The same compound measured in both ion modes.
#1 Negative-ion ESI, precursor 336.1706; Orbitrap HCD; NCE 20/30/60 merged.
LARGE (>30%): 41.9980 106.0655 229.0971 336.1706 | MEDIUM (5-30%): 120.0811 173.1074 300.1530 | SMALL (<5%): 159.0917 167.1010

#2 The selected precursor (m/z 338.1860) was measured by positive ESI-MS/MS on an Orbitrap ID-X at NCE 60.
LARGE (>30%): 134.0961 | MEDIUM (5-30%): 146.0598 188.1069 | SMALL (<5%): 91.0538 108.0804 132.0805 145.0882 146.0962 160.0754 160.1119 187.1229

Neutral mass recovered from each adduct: 337.1779 from 336.1706 as [M-H]-; 337.1787 from 338.1860 as [M+H]+.
{"formula": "C20H23N3O2", "fragments": "from the [M-H]- precursor, 229.0971 C13H13N2O2-; 173.1074 C11H13N2-; 120.0811 C8H10N-; 106.0655 C7H8N-; 41.9980 CNO-", "smiles": "Cc1ccc(N2CCC(NC(=O)Nc3ccccc3C)C2=O)cc1C", "name": "3-[1-(3,4-DIMETHYLPHENYL)-2-OXOPYRROLIDIN-3-YL]-1-(2-METHYLPHENYL)UREA"}
